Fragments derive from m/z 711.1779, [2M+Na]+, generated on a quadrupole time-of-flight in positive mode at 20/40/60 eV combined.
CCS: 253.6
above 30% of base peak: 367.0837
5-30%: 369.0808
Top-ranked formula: C15H18ClFN2O4
